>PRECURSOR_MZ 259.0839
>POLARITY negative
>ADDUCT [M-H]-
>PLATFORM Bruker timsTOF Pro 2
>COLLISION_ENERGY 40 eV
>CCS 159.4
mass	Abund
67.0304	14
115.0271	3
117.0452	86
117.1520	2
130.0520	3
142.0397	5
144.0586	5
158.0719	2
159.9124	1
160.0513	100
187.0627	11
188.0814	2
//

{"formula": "C12H12N4O3", "smiles": "O=C(O)CCNC(=O)c1cc(-n2cccn2)ccn1", "name": "3-{[4-(1H-pyrazol-1-yl)pyridin-2-yl]formamido}propanoic acid"}
